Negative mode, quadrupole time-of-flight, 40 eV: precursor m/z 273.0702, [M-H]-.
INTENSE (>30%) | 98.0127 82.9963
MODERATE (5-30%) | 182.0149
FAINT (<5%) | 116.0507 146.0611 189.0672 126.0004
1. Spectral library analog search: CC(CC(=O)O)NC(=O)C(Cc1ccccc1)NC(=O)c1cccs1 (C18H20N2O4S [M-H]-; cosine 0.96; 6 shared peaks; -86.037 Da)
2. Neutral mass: 274.0776
3. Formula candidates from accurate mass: C14H14N2O2S (-0.4 ppm), C11H12F2N2O4 (+3.5 ppm), C9H17F3N2S2 (-3.8 ppm); 41 CHNOPSFCl formulas within 10 ppm
4. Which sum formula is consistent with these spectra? C14H14N2O2S
5. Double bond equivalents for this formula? 9
6. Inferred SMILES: NC(=O)C(Cc1ccccc1)NC(=O)c1cccs1
7. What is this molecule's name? 3-phenyl-2-[(thiophen-2-yl)formamido]propanamide
